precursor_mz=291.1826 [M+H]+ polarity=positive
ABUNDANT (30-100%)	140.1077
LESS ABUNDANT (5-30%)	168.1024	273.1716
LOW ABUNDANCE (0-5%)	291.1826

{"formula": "C15H22N4O2", "smiles": "CC(C)C(C(=O)Nc1cc(C2CC2)n[nH]1)N1CCCC1=O", "instrument": "Bruker timsTOF Pro 2", "collision_energy": "20 eV", "ccs": "174.1"}
